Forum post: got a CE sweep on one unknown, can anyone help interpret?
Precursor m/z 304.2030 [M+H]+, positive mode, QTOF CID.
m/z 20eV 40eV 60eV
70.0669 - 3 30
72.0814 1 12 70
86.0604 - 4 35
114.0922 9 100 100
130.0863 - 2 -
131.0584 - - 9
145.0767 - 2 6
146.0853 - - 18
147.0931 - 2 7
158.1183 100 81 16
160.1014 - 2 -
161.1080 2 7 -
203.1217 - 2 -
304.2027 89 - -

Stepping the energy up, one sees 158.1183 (C8H16NO2+) lose its lead to 114.0922 (C6H12NO+).
Fragments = 158.1183 C8H16NO2+, 146.0853 C9H10N2+, 114.0922 C6H12NO+, 86.0604 C4H8NO+, 72.0814 C4H10N+, 70.0669 C4H8N+
Formula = C17H25N3O2
Smiles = Cc1cc2ncn(CC(O)CN3CCCOCC3)c2cc1C
